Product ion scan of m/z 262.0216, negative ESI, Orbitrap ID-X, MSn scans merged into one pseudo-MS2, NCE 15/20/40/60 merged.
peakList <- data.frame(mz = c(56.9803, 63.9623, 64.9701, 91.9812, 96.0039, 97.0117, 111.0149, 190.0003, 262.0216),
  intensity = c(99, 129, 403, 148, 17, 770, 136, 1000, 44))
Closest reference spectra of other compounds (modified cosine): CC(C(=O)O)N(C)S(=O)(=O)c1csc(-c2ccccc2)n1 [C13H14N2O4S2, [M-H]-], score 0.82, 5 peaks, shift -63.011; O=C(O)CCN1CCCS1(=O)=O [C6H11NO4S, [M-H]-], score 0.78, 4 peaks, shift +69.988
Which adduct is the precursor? [M-H]-
Which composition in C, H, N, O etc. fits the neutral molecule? C9H13NO4S2
MS2 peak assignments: 190.0003 C6H8NO2S2-, 97.0117 C5H5S-, 91.9812 CH2NO2S-, 64.9701 HO2S-, 63.9623 O2S-
Structural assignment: O=S(=O)(c1ccc(C)s1)N(C)CCC(=O)O
